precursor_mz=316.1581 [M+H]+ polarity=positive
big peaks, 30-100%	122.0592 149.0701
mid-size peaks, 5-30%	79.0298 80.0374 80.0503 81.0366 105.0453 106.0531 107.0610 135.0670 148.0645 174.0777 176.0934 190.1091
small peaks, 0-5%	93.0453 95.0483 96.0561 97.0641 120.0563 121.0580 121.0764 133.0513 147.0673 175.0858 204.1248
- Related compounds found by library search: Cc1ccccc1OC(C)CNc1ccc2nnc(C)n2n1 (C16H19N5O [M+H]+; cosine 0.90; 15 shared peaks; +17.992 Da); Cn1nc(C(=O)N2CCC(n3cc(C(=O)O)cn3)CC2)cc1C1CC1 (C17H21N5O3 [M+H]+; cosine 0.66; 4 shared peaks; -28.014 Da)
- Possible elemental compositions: C13H27F2NOS2 (+1.9 ppm), C10H20F3N5O3 (-3.2 ppm), C16H18FN5O (+4.1 ppm), C12H24ClF2N3O2 (-5.4 ppm); 32 CHNOPSFCl formulas within 10 ppm
- Predicted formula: C16H18FN5O
- Molecular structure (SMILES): CCC(CNc1ccc2nnc(C)n2n1)Oc1ccccc1F
- Instrument: Bruker timsTOF Pro 2
- Collision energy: 60 eV
